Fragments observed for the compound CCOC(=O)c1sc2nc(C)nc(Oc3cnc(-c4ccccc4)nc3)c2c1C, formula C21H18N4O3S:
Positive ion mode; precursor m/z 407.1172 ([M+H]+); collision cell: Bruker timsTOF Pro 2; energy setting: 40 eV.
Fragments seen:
379.0867	100 <C19H15N4O3S+>
196.0875	92
407.1160	14 <C21H19N4O3S+>
276.0439	12
207.0225	11 <C9H7N2O2S+>
337.0777	11 <C17H13N4O2S+>
173.0718	10 <C10H9N2O+>
155.0620	7 <C10H7N2+>
351.0933	6 <C18H15N4O2S+>
249.0312	5 <C11H9N2O3S+>
274.1219	3
128.0506	3
184.0049	3
104.0500	3
205.0432	2 <C10H9N2OS+>
